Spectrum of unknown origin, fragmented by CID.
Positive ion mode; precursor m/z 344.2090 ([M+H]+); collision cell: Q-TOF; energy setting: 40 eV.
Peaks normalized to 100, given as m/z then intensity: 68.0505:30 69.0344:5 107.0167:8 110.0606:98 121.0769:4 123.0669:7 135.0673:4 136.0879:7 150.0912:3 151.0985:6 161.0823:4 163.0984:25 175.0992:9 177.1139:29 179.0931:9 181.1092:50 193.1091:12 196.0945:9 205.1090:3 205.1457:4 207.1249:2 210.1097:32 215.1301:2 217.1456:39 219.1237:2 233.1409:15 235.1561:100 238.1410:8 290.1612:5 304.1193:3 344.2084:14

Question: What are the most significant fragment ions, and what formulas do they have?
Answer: 235.1561 C12H19N4O+; 217.1456 C12H17N4+; 181.1092 C8H13N4O+; 110.0606 C6H8NO+; 68.0505 C4H6N+
Question: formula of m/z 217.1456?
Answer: C12H17N4+
Question: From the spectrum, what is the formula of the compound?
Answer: C18H25N5O2
Question: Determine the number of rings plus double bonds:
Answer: 9
Question: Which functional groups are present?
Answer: pyrrolidine, pyrimidine
Question: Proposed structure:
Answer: Cc1noc(C)c1COC1CCN(c2cc(NCC3CC3)ncn2)C1
